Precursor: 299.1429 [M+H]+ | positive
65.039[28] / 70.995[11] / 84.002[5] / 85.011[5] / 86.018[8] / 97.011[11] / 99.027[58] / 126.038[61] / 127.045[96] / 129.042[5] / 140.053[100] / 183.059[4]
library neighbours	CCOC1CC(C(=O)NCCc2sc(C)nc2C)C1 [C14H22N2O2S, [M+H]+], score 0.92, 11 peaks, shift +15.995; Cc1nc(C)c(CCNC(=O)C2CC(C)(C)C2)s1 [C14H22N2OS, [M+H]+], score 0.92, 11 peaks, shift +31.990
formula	C14H22N2O3S
fragments	140.053 C7H10NS+; 127.045 C6H9NS+; 126.038 C6H8NS+
smiles	COC1(C(=O)NCCc2sc(C)nc2C)CCOCC1
instrument	Bruker timsTOF Pro 2
collision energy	60 eV
ccs	168.7
